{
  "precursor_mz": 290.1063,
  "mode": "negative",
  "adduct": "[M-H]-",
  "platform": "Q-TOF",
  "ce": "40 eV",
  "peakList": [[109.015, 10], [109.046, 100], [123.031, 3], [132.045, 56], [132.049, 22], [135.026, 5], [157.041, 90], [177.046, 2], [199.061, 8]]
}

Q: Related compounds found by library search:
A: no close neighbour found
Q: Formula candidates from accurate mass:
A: C13H14FN5O2 (+1.5 ppm), C8H17F4N5S (-1.7 ppm), C16H21NS2 (+7.0 ppm); 29 CHNOPSFCl formulas within 10 ppm
Q: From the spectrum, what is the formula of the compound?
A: C13H14FN5O2
Q: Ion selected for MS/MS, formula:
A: C13H13FN5O2-
Q: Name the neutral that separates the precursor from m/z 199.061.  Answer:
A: C3H6FNO
Q: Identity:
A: 2-{3-[2-(2-fluorophenyl)acetamido]-1H-1,2,4-triazol-1-yl}-N-methylacetamide
Q: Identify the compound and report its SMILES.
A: c1(CC(=O)Nc2ncn(CC(=O)NC)n2)ccccc1F
